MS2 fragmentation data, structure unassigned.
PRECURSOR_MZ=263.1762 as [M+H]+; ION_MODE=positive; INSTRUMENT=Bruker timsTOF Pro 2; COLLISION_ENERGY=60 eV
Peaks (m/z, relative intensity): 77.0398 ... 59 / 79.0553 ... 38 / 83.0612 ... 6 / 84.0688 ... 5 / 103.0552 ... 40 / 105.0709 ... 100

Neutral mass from [M+H]+: 263.1762 - 1.0073 = 262.1689 Da.
Tolerance 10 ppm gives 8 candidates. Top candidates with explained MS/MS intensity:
C8H22N8S +0.4 ppm, 20%
C12H23FN2O3 -1.3 ppm, 100%
C15H22N2O2 +3.0 ppm, 100%
C10H23ClN6 +6.3 ppm, 4%
C8H19FN8O +8.9 ppm, 100%
Tied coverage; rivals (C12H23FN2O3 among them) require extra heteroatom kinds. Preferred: C15H22N2O2, +3.0 ppm, RDBE 6.
Annotated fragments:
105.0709 C8H9+, loss of C7H14N2O2
103.0552 C8H7+, loss of C7H16N2O2
83.0612 C4H7N2+, loss of C11H16O2
79.0553 C6H7+, loss of C9H16N2O2
77.0398 C6H5+, loss of C9H18N2O2; phenyl
Our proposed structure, Cc1ccccc1CN1CCN(C(C)C(=O)O)CC1, matches the formula C15H22N2O2.
